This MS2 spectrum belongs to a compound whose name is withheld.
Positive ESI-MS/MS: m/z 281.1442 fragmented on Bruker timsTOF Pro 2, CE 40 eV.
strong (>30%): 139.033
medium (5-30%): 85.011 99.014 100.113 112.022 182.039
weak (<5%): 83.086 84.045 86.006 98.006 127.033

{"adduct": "[M+H]+", "precursor_ion": "C13H21N4OS+", "formula": "C13H20N4OS", "smiles": "CCC1(C)CN(C(=O)NCc2nnc(C3CC3)s2)C1"}
